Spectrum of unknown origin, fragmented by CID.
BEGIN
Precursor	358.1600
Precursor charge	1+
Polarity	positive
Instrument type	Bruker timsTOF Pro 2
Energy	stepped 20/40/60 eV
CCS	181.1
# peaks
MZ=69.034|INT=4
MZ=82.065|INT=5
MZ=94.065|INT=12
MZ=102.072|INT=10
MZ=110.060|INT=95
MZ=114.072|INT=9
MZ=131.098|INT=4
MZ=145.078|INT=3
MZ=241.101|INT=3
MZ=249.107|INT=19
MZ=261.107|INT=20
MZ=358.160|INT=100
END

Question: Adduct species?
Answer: [M+H]+
Question: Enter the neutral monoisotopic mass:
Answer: 357.1522
Question: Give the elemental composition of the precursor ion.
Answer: C16H25FN3O3S+
Question: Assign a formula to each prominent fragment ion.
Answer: 261.107 C11H18FN2O2S+; 249.107 C10H18FN2O2S+; 110.060 C6H8NO+; 102.072 C5H9FN+; 94.065 C6H8N+
Question: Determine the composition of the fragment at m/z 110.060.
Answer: C6H8NO+
Question: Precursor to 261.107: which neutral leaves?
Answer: C5H7NO
Question: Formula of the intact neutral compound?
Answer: C16H24FN3O3S
Question: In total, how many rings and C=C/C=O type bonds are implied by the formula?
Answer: 6
Question: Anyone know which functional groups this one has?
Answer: amide; alcohol; tertiary amine; thioether; pyrrolidine
Question: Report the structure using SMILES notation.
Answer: C(c1nc(C)c(C)o1)N1CC(F)CC1CNC(=O)C1(O)CCSC1
